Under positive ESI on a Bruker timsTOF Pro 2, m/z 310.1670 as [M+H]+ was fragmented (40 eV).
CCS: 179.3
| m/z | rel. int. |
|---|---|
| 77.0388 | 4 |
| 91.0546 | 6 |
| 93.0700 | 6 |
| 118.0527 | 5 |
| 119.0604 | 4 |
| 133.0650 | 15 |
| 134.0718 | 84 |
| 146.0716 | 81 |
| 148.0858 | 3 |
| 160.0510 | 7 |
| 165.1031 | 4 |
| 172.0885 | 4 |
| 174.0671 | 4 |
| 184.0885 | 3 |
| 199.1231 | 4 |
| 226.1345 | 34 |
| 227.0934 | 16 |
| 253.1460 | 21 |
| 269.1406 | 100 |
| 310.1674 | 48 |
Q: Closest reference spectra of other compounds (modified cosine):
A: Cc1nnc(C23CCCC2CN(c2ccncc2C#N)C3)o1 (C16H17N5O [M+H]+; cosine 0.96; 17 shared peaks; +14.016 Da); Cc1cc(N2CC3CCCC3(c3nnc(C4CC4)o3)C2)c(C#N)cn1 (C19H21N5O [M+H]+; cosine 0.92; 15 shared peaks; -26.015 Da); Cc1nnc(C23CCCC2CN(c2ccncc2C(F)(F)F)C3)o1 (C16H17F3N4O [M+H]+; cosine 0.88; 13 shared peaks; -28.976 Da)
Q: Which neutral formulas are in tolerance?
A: C17H19N5O (+2.5 ppm), C15H24N3O2P (-2.9 ppm), C13H27NO5S (-4.1 ppm); 21 CHNOPSFCl formulas within 10 ppm
Q: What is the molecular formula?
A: C17H19N5O
Q: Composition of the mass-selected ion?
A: C17H20N5O+
Q: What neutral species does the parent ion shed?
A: C2H3N (acetonitrile) to 269.1406
Q: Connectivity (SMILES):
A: C1C2CCCC2(c2nnc(C)o2)CN1c1cc(C)ncc1C#N
